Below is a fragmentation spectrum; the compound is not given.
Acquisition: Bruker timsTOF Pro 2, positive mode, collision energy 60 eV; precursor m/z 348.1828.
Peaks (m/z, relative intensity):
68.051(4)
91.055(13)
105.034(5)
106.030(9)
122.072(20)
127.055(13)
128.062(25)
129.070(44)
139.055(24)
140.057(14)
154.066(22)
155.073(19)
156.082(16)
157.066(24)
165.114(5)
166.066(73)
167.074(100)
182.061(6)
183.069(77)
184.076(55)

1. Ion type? [M+H]+
2. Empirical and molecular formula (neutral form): C20H21N5O
3. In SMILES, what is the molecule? O=C(c1c[nH]cc1Cc1ccccc1)N1CCn2c(nnc2C2CC2)C1
4. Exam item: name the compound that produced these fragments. 3-benzyl-4-{3-cyclopropyl-5H,6H,7H,8H-[1,2,4]triazolo[4,3-a]pyrazine-7-carbonyl}-1H-pyrrole
